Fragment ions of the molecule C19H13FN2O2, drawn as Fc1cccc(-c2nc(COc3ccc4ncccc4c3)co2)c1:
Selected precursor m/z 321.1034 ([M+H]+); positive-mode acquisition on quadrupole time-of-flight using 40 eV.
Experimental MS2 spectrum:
200.071, 11% | 182.060, 11% | 172.076, 15% | 170.060, 7% | 148.056, 30% <C9H7FN+> | 146.060, 41% <C9H8NO+> | 121.045, 100% | 101.039, 8%
Collision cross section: 176.6
